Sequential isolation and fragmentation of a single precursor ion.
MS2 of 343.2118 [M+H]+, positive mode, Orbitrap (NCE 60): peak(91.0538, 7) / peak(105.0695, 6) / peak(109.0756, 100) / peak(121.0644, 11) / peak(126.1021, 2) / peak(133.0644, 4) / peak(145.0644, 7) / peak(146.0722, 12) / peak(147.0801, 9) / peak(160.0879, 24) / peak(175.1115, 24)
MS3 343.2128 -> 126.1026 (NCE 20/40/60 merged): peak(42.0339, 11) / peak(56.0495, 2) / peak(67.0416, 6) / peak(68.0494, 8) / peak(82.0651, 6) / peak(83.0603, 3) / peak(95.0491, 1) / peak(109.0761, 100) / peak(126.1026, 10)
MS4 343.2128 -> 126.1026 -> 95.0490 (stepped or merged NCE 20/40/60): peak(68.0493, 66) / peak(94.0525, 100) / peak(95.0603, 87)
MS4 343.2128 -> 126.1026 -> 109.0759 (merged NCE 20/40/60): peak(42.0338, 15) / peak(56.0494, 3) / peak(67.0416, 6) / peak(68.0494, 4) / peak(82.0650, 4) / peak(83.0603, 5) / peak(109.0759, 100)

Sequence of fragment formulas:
C19H27N4O2+ -(C13H15NO2)-> C6H12N3+ -(H3N)-> C6H9N2+
Question: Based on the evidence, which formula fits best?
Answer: C19H26N4O2
Question: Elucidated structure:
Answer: COc1cccc2c1CCCC(NC(=O)NCCc1cnn(C)c1)C2
